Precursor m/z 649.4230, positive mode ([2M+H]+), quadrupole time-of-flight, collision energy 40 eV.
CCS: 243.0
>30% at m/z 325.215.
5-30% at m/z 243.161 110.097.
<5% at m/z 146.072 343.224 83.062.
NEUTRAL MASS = 324.2062
FORMULA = C18H24N6
PRECURSOR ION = C36H49N12+
FRAGMENTS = 325.215 C18H25N6+; 243.161 C14H19N4+; 146.072 C8H8N3+; 110.097 C7H12N+
SMILES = CN(CC1CCCN(C)C1c1cncn1C)c1ccnc(C#N)c1
